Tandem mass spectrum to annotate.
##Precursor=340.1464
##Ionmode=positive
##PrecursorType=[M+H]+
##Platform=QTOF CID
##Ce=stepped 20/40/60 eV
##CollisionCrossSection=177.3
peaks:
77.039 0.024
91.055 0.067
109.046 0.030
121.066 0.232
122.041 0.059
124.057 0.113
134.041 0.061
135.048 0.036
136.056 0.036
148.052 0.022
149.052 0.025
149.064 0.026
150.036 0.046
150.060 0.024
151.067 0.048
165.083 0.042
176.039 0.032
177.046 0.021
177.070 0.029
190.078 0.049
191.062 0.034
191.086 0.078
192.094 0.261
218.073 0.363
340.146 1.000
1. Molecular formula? C19H18FN3O2
2. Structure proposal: COc1cccc(CC(=O)Nc2c(-c3ccc(F)cc3)ncn2C)c1
